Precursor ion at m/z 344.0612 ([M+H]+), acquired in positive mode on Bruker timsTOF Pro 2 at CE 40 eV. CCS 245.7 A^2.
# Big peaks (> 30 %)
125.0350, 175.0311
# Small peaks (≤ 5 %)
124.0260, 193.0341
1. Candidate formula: C14H12ClF2N3O3
2. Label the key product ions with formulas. 125.0350 C5H5N2O2+
3. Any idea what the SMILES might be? Cn1nc(C(=O)N2CCOc3c(Cl)cccc32)cc1OC(F)F
